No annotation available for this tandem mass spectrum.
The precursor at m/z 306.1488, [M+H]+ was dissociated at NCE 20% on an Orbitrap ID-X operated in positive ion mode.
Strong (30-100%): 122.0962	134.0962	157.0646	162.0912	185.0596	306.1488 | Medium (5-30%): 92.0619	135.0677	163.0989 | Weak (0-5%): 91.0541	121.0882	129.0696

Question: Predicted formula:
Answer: C20H19NO2
Question: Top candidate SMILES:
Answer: CCN(C(=O)COc1ccc2ccccc2c1)c1ccccc1
Question: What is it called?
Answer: N-ethyl-2-(2-naphthyloxy)-N-phenylacetamide
